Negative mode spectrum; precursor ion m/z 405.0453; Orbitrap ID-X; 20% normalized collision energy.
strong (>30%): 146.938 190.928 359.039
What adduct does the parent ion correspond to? [M+HCOO]-
Formula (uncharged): C17H17BrN2O2
